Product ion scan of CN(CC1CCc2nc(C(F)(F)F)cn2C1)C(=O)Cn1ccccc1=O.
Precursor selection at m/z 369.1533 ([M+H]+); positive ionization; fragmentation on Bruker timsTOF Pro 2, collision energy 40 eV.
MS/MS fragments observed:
Intense: 108.045 [C6H6NO+]	136.040 [C7H6NO2+] | Moderate: 80.050 [C5H6N+]	234.121 [C10H15F3N3+]	329.141 [C17H18FN4O2+] | Faint: 78.034 [C5H4N+]	163.067 [C9H8FN2+]	183.073 [C9H9F2N2+]	193.079	309.134 [C17H17N4O2+]
